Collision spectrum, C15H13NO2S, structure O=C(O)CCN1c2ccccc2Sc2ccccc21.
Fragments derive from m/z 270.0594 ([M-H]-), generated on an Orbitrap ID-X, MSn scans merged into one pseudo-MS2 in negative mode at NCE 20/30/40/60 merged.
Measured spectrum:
strong (>30%): 166.066 198.038
medium (5-30%): 65.998 197.030
weak (<5%): 165.058
